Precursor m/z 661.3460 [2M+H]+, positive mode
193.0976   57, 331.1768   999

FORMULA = C17H22N4O3
SMILES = COc1cc(C)cnc1C(=O)N1CCOCC1c1c(C)n[nH]c1C
INSTRUMENT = Bruker timsTOF Pro 2
COLLISION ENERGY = 20 eV
CCS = 253.2
